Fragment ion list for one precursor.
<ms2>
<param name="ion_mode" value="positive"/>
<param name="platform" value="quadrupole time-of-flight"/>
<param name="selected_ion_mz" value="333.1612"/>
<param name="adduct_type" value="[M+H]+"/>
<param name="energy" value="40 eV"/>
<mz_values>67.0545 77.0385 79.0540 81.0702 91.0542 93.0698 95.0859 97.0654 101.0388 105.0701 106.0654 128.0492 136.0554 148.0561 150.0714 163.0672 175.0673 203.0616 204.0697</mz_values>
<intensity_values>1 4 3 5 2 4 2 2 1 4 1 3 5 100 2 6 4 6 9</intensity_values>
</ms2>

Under [M+H]+, neutral M equals 333.1612 - 1.0073 = 332.1539 Da.
There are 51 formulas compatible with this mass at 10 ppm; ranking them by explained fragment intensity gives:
C18H21FN2O3 +0.9 ppm, 100%
C13H24N4O4S +6.3 ppm, 97%
C16H18F2N6 -6.6 ppm, 96%
C11H18F2N8O2 +5.6 ppm, 95%
Fragment-based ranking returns C18H21FN2O3; error = +0.9 ppm, RDBE = 9.
Subformula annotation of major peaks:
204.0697 C11H9FN2O+, loss of C7H13O2
203.0616 C11H8FN2O+, loss of C7H14O2
175.0673 C10H8FN2+, loss of C8H14O3
163.0672 C9H8FN2+, loss of C9H14O3
148.0561 C9H7FN+, loss of C9H15NO3
136.0554 C8H7FN+, loss of C10H15NO3
81.0702 C6H9+, loss of C12H13FN2O3
Each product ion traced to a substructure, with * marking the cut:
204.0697 *C(*)NC(=O)Cn1ccc2ccc(F)cc21
203.0616 *C(*)NC(=O)Cn1ccc2ccc(F)cc21
148.0561 *Cn1ccc2ccc(F)cc21
136.0554 *n1ccc2ccc(F)cc21
We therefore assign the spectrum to Fc1ccc2ccn(CC(=O)NC3CC(O)C34CCOCC4)c2c1, a compound of formula C18H21FN2O3.
